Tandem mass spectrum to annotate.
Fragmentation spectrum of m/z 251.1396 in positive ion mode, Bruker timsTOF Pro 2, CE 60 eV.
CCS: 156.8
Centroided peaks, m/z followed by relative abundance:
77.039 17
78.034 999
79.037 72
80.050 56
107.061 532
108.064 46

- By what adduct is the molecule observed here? [M+H]+
- Which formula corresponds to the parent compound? C13H18N2O3
- Exam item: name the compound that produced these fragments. 2-(oxan-4-yl)-3-[(pyridin-2-yl)amino]propanoic acid
- In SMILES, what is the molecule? C1COCCC1C(CNc1ccccn1)C(=O)O
